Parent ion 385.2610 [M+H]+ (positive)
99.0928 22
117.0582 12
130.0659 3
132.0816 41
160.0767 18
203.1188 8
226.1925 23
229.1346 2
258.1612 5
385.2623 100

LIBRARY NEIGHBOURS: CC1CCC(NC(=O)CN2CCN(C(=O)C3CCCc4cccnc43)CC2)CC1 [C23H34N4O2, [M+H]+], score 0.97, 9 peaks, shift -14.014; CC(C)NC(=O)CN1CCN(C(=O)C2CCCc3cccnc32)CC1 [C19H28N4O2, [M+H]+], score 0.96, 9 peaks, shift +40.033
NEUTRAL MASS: 384.2525
FORMULA: C22H32N4O2
PRECURSOR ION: C22H33N4O2+
FRAGMENTS: 226.1925 C12H24N3O+; 132.0816 C9H10N+; 99.0928 C5H11N2+
RDBE: 9
SMILES: O=C(CN1CCN(C(=O)C2CCCc3cccnc32)CC1)NC1CCCCC1
INSTRUMENT: Bruker timsTOF Pro 2
COLLISION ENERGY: 20/40/60 eV combined
CCS: 196.2
